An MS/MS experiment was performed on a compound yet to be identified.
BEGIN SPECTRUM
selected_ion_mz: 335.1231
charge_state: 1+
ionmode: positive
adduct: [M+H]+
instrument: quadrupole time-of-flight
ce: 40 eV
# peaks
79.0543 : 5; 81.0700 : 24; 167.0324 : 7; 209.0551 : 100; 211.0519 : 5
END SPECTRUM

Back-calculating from [M+H]+, 335.1231 - 1.0073 yields a neutral mass of 334.1158 Da.
Taking C17H19FN2O2S from the 75 candidates at 10 ppm (+2.1 ppm error, RDBE 9).
Interpretation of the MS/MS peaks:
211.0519 C9H11N2O2S+, loss of C8H9F
209.0551 C10H10FN2S+, loss of C7H10O2
81.0700 C6H9+, loss of C11H11FN2O2S
79.0543 C6H7+, loss of C11H13FN2O2S
Product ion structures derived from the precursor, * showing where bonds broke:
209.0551 *Nc1nc(-c2ccc(F)cc2)c(C)s1
81.0700 *C1CCC(*)CC1
Match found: C17H19FN2O2S / c1(C)sc(NC(=O)C2CCC(O)CC2)nc1-c1ccc(F)cc1
